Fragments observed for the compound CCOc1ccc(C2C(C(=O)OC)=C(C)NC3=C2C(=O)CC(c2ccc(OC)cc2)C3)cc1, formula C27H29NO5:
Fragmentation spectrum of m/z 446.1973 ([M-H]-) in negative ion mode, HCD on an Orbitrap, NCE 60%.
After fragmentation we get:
# mass	rel_int [%]	annotation
358.1447	100	C23H20NO3-
254.0821	68	C15H12NO3-
324.1241	50	C19H18NO4-
310.1084	45	C18H16NO4-
92.0266	43	C6H4O-
294.0772	43
164.0715	37	C9H10NO2-
216.0663	35	C12H10NO3-
93.0344	32	C6H5O-
356.1290	32	C23H18NO3-
265.1106	31	C17H15NO2-
266.1185	31	C17H16NO2-
149.0481	28	C8H7NO2-
309.1006	27	C18H15NO4-
264.1030	26	C17H14NO2-
384.1242	24	C24H18NO4-
308.0927	21	C18H14NO4-
250.0873	19	C16H12NO2-
402.1348	17	C24H20NO5-
254.1178	16	C16H16NO2-
